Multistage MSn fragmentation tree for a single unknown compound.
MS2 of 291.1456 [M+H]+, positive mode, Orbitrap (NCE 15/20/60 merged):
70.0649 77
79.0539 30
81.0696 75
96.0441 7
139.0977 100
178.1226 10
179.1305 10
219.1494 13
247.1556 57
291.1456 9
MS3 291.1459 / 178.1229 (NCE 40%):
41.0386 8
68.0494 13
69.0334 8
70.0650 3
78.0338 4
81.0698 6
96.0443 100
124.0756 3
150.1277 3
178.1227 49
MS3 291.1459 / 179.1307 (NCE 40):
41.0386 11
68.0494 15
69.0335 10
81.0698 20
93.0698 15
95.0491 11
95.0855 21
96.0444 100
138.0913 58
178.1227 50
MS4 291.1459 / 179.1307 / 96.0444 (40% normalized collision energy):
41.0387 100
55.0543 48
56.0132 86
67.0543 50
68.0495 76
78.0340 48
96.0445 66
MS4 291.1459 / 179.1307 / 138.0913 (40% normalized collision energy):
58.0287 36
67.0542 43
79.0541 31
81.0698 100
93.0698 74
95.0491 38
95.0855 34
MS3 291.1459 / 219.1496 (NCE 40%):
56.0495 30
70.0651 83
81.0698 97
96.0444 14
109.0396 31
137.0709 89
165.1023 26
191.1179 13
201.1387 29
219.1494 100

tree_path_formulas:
C14H19N4O3+, minus C3H3N3O2 gives C11H16NO+
C14H19N4O3+, minus C3H2N3O2 gives C11H17NO+, minus C6H11 gives C5H6NO+
C14H19N4O3+, minus C3H2N3O2 gives C11H17NO+, minus C3H5 gives C8H12NO+
Question: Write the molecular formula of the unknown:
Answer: C14H18N4O3
Question: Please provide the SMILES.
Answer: O=C(O)c1cn(C2CCN(C(=O)C3CC=CCC3)C2)nn1
